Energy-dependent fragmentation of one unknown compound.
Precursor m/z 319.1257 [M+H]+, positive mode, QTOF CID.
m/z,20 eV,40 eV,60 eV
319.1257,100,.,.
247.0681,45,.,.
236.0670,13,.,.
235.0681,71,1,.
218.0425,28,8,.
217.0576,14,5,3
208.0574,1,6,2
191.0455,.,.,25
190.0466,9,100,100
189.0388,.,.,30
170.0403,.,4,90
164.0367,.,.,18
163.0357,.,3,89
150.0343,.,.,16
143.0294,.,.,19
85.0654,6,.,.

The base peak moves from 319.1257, C17H17F2N2O2+, at the lowest energy to 190.0466, C11H6F2N+, at the highest.
1. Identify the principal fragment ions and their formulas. 247.0681 C13H9F2N2O+; 235.0681 C12H9F2N2O+; 218.0425 C12H6F2NO+; 217.0576 C12H7F2N2+; 190.0466 C11H6F2N+; 189.0388 C11H5F2N+; 170.0403 C11H5FN+; 150.0343 C11H4N+
2. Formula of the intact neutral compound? C17H16F2N2O2
3. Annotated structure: O=C(NC1CCOCC1)c1ccc(-c2cc(F)ccc2F)cn1
